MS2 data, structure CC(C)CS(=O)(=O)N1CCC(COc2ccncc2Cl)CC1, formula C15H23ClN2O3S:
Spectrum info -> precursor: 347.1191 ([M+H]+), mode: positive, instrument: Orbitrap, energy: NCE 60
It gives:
peak_mz Intensity label
57.0696 33 C4H9+
98.0961 100 C6H12N+
130.0052 6 C5H5ClNO+
162.0583 17 C6H12NO2S+
